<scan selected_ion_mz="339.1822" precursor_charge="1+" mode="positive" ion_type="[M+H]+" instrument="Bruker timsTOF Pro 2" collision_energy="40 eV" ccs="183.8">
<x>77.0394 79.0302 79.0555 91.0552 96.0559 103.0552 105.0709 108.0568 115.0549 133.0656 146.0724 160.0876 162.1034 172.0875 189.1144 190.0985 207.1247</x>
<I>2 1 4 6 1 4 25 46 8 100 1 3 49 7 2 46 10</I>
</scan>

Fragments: 162.1034 C9H12N3+; 133.0656 C9H9O+; 108.0568 C5H6N3+
Diagnostic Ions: 91.0552 = benzyl/tropylium
Formula: C19H22N4O2
Rdbe: 11
Smiles: C1(NC(=O)C2CCN(c3cnccn3)CC2)c2ccccc2CC1O
Name: N-(2-hydroxy-2,3-dihydro-1H-inden-1-yl)-1-(pyrazin-2-yl)piperidine-4-carboxamide
